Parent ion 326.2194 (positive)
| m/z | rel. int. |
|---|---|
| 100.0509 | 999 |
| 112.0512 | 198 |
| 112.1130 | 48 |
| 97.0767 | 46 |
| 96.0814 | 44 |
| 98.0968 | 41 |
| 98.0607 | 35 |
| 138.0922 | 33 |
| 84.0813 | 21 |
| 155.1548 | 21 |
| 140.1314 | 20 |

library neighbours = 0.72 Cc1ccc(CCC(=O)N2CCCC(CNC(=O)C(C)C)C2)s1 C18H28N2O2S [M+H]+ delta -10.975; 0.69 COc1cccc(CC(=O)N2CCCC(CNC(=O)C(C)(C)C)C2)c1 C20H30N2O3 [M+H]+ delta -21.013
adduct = [M+H]+
neutral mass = 325.2114
formula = C15H27N5O3
groups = amide; alcohol; tertiary amine; piperazine
smiles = CC1CN(CC(C)(C)O)CCN1C(=O)CCn1ncn(C)c1=O
instrument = Bruker timsTOF Pro 2
collision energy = 60 eV
ccs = 170.6
